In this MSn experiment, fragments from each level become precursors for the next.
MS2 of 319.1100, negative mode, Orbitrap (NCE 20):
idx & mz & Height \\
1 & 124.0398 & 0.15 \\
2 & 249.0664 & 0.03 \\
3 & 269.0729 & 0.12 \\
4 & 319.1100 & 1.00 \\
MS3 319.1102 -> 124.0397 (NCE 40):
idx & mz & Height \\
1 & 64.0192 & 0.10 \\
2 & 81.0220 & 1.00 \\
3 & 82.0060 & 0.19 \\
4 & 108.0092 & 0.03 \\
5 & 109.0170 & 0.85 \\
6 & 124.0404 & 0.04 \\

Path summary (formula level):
C16H16FN2O4- -(C10H10FNO2)-> C6H6NO2-
- Anyone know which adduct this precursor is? [M-H]-
- Identify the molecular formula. C16H17FN2O4
- Connectivity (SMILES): O=C(NC(C)c1ccc(OC)c(F)c1)c1c[nH]c(=O)cc1OC
